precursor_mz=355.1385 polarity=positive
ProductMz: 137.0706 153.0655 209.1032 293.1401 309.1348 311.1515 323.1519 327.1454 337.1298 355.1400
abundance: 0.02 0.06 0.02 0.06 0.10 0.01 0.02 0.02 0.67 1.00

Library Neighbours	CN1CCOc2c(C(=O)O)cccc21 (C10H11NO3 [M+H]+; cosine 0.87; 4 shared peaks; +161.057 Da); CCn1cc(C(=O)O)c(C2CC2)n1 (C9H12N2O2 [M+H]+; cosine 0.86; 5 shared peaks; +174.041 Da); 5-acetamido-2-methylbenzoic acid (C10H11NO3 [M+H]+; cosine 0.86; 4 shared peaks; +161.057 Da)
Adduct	[M+NH4]+
Neutral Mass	337.1038
Candidate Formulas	C18H18ClF2NO (+0.5 ppm), C19H16FN3S (-0.7 ppm), C16H14F3N3O2 (+2.6 ppm), C13H18ClF6N (+4.4 ppm), C18H15N3O4 (-4.7 ppm); 37 CHNOPSFCl formulas within 5 ppm
Formula	C16H14F3N3O2
Precursor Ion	C16H18F3N4O2+
Smiles	CC(C(=O)N1Cc2ccccc2C1)n1nc(C(F)(F)F)ccc1=O
Instrument	Orbitrap ID-X
Collision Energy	NCE 20
